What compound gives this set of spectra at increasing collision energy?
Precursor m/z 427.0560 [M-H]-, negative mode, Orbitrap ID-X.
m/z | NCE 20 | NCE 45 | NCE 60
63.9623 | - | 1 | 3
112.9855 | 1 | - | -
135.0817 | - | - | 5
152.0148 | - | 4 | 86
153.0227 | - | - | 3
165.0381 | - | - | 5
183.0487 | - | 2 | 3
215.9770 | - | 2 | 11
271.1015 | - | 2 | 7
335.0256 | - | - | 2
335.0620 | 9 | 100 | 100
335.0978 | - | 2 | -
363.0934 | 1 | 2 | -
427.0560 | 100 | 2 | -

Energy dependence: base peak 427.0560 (C18H20ClN2O4S2-) at low CE -> 335.0620 (C16H16ClN2O2S-) at high CE.
{"fragments": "335.0620 C16H16ClN2O2S-", "formula": "C18H21ClN2O4S2", "smiles": "Cc1cc(C)c(S(=O)(=O)Nc2ccc(Cl)c(N3CCCS3(=O)=O)c2)c(C)c1"}
